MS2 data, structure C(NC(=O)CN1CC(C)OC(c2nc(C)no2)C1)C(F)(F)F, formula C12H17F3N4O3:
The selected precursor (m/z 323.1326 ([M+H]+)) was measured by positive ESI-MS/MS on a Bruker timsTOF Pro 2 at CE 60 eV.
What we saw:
**>30%** 84.081 [C5H10N+] 112.037 [C3H5F3N+] 112.076 [C6H10NO+]
**5-30%** 69.045 [C3H5N2+] 82.066 [C5H8N+] 83.024 [C3H3N2O+] 92.031 [C3H4F2N+] 94.066 [C6H8N+]
Collision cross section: 177.1
